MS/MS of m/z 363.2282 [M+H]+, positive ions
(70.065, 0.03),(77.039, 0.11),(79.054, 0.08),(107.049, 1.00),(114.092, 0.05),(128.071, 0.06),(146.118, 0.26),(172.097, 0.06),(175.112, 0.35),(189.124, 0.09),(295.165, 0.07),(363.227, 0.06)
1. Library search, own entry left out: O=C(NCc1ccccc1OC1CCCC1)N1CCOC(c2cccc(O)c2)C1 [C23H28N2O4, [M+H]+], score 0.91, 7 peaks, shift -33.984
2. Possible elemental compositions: C20H30N2O4 (+1.0 ppm), C18H32F2N2OS (+1.6 ppm), C17H31FN2O5 (-2.1 ppm), C11H29F3N8S (+5.9 ppm); 31 CHNOPSFCl formulas within 10 ppm
3. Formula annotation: C20H30N2O4
4. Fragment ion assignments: 295.165 C15H23N2O4+, 189.124 C8H17N2O3+, 175.112 C12H15O+, 172.097 C8H14NO3+, 146.118 C7H16NO2+, 107.049 C7H7O+, 79.054 C6H7+, 77.039 C6H5+
5. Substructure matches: methoxy; urea; benzene ring; morpholine
6. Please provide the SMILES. COCC1CN(C(=O)NCc2ccccc2OC2CCCC2)CC(C)O1
7. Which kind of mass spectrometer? Bruker timsTOF Pro 2
8. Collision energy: stepped 20/40/60 eV
9. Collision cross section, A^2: 185.4
